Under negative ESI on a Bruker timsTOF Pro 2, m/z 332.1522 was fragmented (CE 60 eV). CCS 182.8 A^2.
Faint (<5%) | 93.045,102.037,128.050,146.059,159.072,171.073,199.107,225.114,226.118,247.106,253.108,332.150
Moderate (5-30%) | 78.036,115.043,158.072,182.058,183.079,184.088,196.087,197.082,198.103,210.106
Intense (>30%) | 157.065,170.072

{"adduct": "[M-H]-", "formula": "C19H19N5O", "rdbe": "13", "groups": "amide; benzene ring; pyridine; piperidine", "smiles": "O=C(c1ccncc1)N1CCCC(c2nc(-c3ccccc3)n[nH]2)C1"}
